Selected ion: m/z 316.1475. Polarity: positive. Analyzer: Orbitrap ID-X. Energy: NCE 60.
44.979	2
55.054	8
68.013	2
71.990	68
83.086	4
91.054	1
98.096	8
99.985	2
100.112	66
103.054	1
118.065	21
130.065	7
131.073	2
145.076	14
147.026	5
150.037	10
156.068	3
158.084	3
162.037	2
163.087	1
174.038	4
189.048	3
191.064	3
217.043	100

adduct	[M+H]+
candidate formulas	C17H21N3OS (-1.0 ppm), C11H20F3N3O4 (-1.2 ppm), C19H22ClNO (+3.9 ppm), C18H22NO2P (+4.5 ppm); 15 CHNOPSFCl formulas within 5 ppm
formula	C17H21N3OS
smiles	Cc1ccc(-c2nsc(C(=O)N3CCCC(C)C3)c2N)cc1
